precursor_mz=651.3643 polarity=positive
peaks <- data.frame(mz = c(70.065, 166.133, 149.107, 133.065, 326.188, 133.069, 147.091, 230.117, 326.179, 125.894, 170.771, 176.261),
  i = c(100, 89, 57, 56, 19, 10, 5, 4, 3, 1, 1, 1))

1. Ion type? [2M+H]+
2. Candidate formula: C19H23N3O2
3. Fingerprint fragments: 70.065 = pyrrolinium (proline/pyrrolidine immonium)
4. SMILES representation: Cc1n[nH]c(C)c1C1CCCN1C(=O)Cc1ccc2c(c1)CCO2
5. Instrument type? Bruker timsTOF Pro 2
6. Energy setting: 60 eV
7. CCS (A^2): 242.3
